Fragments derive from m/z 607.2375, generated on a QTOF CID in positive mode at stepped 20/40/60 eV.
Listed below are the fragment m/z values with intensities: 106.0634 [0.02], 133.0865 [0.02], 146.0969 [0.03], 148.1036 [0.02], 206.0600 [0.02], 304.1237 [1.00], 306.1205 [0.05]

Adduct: [2M+H]+
Formula: C14H17N5OS
Smiles: Cn1c(N)nnc1SC1CCCN(c2ccccc2)C1=O
